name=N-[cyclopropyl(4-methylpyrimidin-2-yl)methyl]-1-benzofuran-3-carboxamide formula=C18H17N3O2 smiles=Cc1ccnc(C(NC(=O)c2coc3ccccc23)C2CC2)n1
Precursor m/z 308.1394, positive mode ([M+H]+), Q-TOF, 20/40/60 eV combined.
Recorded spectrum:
89.039 | 0.10 C7H5+; 131.061 | 0.12 C8H7N2+; 132.069 | 0.51 C8H8N2+; 145.029 | 0.35 C9H5O2+; 145.077 | 0.15 C9H9N2+; 147.092 | 1.00 C9H11N2+; 308.140 | 0.07 C18H18N3O2+
Ion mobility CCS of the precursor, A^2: 173.6
